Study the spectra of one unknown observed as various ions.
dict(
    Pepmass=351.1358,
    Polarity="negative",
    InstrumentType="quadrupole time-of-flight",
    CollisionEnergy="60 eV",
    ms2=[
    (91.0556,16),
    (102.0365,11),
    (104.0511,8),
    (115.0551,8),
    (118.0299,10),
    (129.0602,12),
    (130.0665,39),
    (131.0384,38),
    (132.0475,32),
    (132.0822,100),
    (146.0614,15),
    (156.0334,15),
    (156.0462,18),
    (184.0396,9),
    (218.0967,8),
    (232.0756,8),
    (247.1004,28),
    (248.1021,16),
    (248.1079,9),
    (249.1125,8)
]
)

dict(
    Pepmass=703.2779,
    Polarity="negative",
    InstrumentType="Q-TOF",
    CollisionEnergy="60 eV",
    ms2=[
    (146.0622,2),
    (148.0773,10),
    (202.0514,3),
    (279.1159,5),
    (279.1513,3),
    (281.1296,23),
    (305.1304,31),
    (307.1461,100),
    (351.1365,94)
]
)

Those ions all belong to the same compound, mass 352.1431 from 351.1358 as [M-H]-; 352.1426 from 703.2779 as [2M-H]-.
formula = C20H20N2O4
fragments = from the [2M-H]- precursor, 351.1365 C20H19N2O4-; 307.1461 C19H19N2O2-; 305.1304 C19H17N2O2-; 281.1296 C17H17N2O2-; 148.0773 C9H10NO-
smiles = CN(C)C(=O)c1cccc(C(=O)Nc2ccc(C3CC3C(=O)O)cc2)c1
name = rac-(1R,2R)-2-{4-[3-(dimethylcarbamoyl)benzamido]phenyl}cyclopropane-1-carboxylic acid
